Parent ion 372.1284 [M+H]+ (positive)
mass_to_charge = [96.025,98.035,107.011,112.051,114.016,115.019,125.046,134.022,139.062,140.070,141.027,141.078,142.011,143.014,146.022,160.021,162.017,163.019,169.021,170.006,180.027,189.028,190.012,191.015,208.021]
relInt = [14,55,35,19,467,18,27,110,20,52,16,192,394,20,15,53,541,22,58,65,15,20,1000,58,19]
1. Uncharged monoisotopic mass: 371.1205
2. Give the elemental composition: C15H16F3N5O3
3. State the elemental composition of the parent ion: C15H17F3N5O3+
4. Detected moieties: amide; pyridine; trifluoromethyl
5. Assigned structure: C1Cn2c(n[nH]c2=O)CN1C(=O)c1ccc(C(F)(F)F)nc1OC(C)C
6. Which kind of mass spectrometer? Bruker timsTOF Pro 2
7. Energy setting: 60 eV
8. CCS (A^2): 185.2
